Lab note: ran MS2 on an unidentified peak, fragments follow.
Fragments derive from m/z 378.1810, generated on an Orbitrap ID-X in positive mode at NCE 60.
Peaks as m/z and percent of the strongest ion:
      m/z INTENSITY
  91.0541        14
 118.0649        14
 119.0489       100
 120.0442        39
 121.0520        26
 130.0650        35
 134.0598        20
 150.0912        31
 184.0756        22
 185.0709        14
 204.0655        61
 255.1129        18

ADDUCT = [M+H]+
PRECURSOR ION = C22H24N3O3+
FRAGMENTS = 150.0912 C9H12NO+; 130.0650 C9H8N+; 121.0520 C7H7NO+; 120.0442 C7H6NO+; 119.0489 C8H7O+
FORMULA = C22H23N3O3
GROUPS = amide; methoxy; aniline nitrogen; benzene ring; piperazine
SMILES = COc1ccccc1N1CCN(C(=O)c2cc(-c3ccc(C)cc3)on2)CC1
